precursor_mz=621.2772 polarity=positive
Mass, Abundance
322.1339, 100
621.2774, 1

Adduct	[2M+Na]+
Formula	C17H18FN3O
Instrument	Bruker timsTOF Pro 2
Collision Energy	20 eV
Ccs	255.5
